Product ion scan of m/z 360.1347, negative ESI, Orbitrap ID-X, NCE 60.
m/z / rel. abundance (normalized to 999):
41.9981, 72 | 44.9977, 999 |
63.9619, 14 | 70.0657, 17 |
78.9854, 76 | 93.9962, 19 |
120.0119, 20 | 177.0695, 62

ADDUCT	[M+HCOO]-
FORMULA	C12H21N5O3S
